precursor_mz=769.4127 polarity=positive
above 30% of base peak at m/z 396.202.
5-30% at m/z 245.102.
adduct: [2M+Na]+
formula: C19H27N5O3
instrument: Bruker timsTOF Pro 2
collision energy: 60 eV
ccs: 272.4
